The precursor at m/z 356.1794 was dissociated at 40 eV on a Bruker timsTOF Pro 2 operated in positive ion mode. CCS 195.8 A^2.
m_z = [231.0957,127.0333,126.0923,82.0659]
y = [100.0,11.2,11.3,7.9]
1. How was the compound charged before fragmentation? [M+H]+
2. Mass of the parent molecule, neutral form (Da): 355.1718
3. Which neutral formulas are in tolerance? C20H25N3OS (+0.8 ppm), C19H30ClNOS (-4.3 ppm), C14H25ClF3N5 (-8.3 ppm), C17H29N3OS2 (-8.7 ppm), C9H22F5N7O2 (-9.5 ppm); 47 CHNOPSFCl formulas within 10 ppm
4. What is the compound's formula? C20H25N3OS
5. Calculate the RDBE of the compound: 10
6. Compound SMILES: O=C(CCC1CCNC1)Nc1nc2c(s1)CC(c1ccccc1)CC2
